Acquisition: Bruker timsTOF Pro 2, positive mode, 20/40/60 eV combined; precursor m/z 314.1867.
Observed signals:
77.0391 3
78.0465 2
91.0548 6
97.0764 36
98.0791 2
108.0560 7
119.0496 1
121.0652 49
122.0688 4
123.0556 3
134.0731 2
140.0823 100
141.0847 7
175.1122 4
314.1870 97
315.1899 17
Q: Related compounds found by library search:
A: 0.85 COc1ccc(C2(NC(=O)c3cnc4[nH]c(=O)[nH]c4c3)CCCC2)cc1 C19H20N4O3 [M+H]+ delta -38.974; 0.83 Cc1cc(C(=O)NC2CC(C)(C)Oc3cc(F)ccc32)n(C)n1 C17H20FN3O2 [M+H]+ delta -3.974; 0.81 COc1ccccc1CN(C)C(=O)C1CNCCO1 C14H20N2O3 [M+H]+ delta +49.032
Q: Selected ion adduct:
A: [M+H]+
Q: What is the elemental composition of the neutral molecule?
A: C18H23N3O2
Q: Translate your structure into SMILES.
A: COc1ccc(C(NC(=O)c2cnc(C)n2C)C2CCC2)cc1
